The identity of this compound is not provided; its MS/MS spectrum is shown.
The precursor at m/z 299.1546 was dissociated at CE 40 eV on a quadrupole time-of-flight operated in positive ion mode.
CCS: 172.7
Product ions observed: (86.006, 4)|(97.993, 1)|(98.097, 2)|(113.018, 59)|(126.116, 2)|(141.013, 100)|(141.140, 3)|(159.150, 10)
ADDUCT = [M+H]+
FORMULA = C13H22N4O2S
SMILES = CNc1ncc(C(=O)N2CCN(CC(C)O)CC2C)s1
NAME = 1-{3-methyl-4-[2-(methylamino)-1,3-thiazole-5-carbonyl]piperazin-1-yl}propan-2-ol
